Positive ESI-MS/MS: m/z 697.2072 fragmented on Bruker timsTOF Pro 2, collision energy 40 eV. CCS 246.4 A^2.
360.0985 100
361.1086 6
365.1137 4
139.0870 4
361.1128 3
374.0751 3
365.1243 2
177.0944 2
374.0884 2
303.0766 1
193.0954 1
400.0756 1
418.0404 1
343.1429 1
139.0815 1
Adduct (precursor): [2M+Na]+
What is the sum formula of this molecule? C15H19N3O4S
Annotation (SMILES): CC(NS(=O)(=O)Cc1cc(-c2ccccc2)no1)C(=O)N(C)C
Which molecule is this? N,N-dimethyl-2-[(3-phenyl-1,2-oxazol-5-yl)methanesulfonamido]propanamide
